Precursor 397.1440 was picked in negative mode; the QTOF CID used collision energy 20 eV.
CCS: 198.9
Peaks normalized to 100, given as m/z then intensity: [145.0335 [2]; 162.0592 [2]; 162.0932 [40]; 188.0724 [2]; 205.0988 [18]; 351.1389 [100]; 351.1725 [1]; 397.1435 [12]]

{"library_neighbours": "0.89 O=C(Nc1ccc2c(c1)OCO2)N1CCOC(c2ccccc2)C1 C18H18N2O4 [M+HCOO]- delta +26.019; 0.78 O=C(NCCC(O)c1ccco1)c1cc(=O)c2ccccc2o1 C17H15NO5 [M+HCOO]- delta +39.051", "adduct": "[M+HCOO]-", "neutral_mass": "352.1457", "candidate_formulas": "C17H24N2O4S (+0.3 ppm), C18H25FN2S2 (+4.2 ppm), C18H25O5P (+5.2 ppm), C20H26ClFS (+8.6 ppm), C14H28N2O4S2 (-9.2 ppm); 70 CHNOPSFCl formulas within 10 ppm", "formula": "C17H24N2O4S", "precursor_ion": "C18H25N2O6S-", "fragments": "351.1389 C17H23N2O4S-, 205.0988 C11H13N2O2-, 162.0932 C10H12NO-", "smiles": "Cc1cccc2c1OCCC2NC(=O)NC1CCC(C)S(=O)(=O)C1"}
